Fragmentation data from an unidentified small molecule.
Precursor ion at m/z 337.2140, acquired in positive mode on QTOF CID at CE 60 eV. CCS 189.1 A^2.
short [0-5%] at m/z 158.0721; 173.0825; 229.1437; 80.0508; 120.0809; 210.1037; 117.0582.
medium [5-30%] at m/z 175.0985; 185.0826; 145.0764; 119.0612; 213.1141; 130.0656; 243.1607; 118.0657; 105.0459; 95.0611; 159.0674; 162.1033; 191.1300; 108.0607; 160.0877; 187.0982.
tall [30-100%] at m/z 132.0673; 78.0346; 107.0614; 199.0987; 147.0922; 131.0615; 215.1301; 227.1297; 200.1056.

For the [M+H]+ case the neutral comes to 337.2140 - 1.0073 = 336.2067 Da.
27 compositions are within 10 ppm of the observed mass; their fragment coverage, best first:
C19H24N6 +1.4 ppm, 88%
C18H28N2O4 +5.4 ppm, 87%
C16H25FN6O -2.0 ppm, 68%
C16H28N6S -8.6 ppm, 68%
best_formula=C19H24N6 ppm_error=+1.4 rdbe=11
Fragments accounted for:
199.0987 C11H11N4+, loss of C8H14N2
147.0922 C9H11N2+, loss of C10H14N4
132.0673 C8H8N2+, loss of C11H17N4
107.0614 C6H7N2+, loss of C13H18N4
78.0346 C5H4N+, loss of C14H21N5
Which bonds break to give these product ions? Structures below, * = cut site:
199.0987 *C(*)Nc1nccn2nc(C(C)(C)C)cc12
147.0922 *C1CCN(c2ccccn2)C1
132.0673 *CCN(C*)c1ccccn1
78.0346 *c1ccccn1
These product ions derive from CC(C)(C)c1cc2c(NC3CCN(c4ccccn4)C3)nccn2n1, molecular formula C19H24N6.
